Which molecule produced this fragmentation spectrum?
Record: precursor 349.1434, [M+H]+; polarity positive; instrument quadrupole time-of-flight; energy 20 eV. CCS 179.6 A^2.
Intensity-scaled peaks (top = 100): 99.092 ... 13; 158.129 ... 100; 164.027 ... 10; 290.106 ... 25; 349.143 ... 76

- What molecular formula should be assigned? C17H21ClN4O2
- Which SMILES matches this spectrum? CNC(=O)CN1CCN(C(=O)Cc2c[nH]c3ccc(Cl)cc23)CC1
